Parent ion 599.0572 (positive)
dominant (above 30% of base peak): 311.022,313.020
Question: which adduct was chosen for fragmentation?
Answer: [2M+Na]+
Question: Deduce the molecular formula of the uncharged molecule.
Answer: C11H13ClN2O3S
Question: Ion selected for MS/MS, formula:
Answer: C22H26Cl2N4NaO6S2+
Question: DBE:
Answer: 6
Question: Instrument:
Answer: Bruker timsTOF Pro 2
Question: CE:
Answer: 20/40/60 eV combined
Question: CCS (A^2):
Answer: 225.6
